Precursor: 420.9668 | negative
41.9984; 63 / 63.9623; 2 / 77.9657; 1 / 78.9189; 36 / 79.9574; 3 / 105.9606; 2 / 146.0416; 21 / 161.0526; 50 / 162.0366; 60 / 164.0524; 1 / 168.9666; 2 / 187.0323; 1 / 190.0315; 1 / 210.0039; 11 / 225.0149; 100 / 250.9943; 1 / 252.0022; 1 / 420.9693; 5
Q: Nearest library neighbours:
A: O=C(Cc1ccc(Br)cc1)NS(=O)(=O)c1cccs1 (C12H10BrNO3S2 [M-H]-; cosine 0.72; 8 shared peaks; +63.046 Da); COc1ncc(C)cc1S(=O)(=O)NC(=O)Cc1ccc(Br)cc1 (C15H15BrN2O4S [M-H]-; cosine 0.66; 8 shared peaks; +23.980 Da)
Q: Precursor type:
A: [M-H]-
Q: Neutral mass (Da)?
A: 421.9736
Q: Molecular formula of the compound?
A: C17H12BrFN2O3S
Q: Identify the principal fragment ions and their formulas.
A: 225.0149 C9H6FN2O2S-, 210.0039 C9H5FNO2S-, 146.0416 C9H5FN-, 78.9189 Br-, 41.9984 CNO-
Q: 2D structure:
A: c1cc(CC(=O)NS(=O)(=O)c2ccc(F)c3ncccc23)ccc1Br
Q: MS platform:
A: Orbitrap ID-X
Q: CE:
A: NCE 45%
